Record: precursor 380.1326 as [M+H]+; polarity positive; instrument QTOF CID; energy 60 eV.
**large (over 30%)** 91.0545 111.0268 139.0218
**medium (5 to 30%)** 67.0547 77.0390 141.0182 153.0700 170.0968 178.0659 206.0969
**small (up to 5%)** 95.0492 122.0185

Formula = C22H21NO3S
Smiles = Cc1ccc(S(=O)(=O)CCC(=O)Nc2ccccc2-c2ccccc2)cc1
